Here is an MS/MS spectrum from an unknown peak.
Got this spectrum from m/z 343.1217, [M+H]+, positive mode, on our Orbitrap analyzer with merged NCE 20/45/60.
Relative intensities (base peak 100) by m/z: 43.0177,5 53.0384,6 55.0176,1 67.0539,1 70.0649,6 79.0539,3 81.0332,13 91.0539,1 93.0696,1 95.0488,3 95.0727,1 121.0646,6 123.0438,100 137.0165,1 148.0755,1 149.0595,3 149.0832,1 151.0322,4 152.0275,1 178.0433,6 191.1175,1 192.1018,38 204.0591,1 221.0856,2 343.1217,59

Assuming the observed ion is [M+H]+, M is 343.1217 - 1.0073 = 342.1144 Da.
Taking C17H18N4O2S from the 35 candidates at 5 ppm (-1.8 ppm error, RDBE 11).
So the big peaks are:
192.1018 C11H14NO2+, loss of C6H5N3S
178.0433 C8H8N3S+, loss of C9H11NO2
149.0595 C9H9O2+, loss of C8H10N4S
123.0438 C7H7O2+, loss of C10H12N4S
81.0332 C5H5O+, loss of C12H14N4OS
70.0649 C4H8N+, loss of C13H11N3O2S
53.0384 C4H5+, loss of C13H14N4O2S
Product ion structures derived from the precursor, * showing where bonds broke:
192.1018 *CCN(CC*)C(=O)c1cc(C)oc1C
123.0438 *C(=O)c1cc(C)oc1C
With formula C17H18N4O2S, the structure that explains the spectrum is Cc1cc(C(=O)N2CCN(c3ncnc4ccsc34)CC2)c(C)o1.
